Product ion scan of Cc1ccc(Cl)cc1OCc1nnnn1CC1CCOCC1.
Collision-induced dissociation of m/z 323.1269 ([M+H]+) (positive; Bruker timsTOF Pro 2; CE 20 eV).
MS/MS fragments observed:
> 30 %: m/z 99.0811 [C6H11O+]
5–30 %: m/z 81.0708 [C6H9+]	225.0541 [C9H10ClN4O+]	323.1274 [C15H20ClN4O2+]
≤ 5 %: m/z 69.0709 [C5H9+]	155.0262 [C8H8ClO+]	182.0373
Collision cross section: 179.1
